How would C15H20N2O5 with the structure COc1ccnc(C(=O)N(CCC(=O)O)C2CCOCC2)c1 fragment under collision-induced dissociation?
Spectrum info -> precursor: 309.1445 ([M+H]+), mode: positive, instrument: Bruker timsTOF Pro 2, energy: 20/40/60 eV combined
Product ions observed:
108.0449 ... 100 C6H6NO+
136.0399 ... 26 C7H6NO2+
153.0665 ... 37 C7H9N2O2+
165.0665 ... 37 C8H9N2O2+
207.0771 ... 23 C10H11N2O3+
225.0879 ... 95 C10H13N2O4+
237.0877 ... 39 C11H13N2O4+
309.1453 ... 47 C15H21N2O5+
Ion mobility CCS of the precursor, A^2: 170.2
